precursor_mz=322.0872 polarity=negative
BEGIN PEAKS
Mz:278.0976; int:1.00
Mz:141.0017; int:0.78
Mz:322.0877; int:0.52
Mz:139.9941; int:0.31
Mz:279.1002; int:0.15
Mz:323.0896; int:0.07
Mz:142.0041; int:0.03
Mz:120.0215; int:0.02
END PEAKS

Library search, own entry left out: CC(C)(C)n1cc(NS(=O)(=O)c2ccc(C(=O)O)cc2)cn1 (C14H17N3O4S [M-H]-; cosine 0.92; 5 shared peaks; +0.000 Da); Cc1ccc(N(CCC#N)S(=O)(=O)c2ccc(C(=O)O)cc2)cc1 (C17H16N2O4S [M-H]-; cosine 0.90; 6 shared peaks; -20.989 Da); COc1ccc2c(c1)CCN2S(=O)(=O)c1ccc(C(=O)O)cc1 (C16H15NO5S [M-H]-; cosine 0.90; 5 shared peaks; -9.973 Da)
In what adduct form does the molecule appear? [M-H]-
Give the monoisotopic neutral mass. 323.0940
Candidate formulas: C14H17N3O4S (+1.5 ppm), C12H19FNO6P (+3.3 ppm), C10H16F2N5O3P (-4.4 ppm), C20H12F3N (+7.1 ppm); 63 CHNOPSFCl formulas within 10 ppm
Which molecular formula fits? C14H17N3O4S
Looking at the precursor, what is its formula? C14H16N3O4S-
Translate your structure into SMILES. CCn1nc(C)c(NS(=O)(=O)c2ccc(C(=O)O)cc2)c1C
Instrument: Bruker timsTOF Pro 2
CE: 20 eV
CCS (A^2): 174.8
